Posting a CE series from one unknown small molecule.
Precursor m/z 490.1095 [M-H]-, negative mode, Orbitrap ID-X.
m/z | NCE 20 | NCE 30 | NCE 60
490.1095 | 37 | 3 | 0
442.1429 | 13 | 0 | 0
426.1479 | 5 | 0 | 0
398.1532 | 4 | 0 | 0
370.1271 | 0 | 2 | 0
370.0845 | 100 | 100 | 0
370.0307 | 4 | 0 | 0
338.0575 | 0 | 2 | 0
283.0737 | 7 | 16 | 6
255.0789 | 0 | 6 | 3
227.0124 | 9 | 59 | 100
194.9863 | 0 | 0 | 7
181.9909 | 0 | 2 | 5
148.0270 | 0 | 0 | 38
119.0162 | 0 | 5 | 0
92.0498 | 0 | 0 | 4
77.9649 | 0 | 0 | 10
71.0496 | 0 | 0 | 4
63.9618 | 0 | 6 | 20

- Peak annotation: 227.0124 C8H7N2O4S-; 77.9649 NO2S-; 63.9618 O2S-
- Neutral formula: C22H25N3O6S2
- Proposed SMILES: COc1ccc(N2C(=O)C(C)(C)CS2(=O)=O)cc1S(=O)(=O)NCCc1c[nH]c2ccccc12
